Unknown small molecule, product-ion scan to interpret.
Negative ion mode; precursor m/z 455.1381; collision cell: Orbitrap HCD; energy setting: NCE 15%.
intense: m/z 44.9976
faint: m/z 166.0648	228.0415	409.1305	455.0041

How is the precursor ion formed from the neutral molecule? [M+HCOO]-
Formula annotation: C23H23ClN2O3
Resolved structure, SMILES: COc1cc(NCC(O)Cn2c3ccccc3c3ccccc32)c(OC)cc1Cl
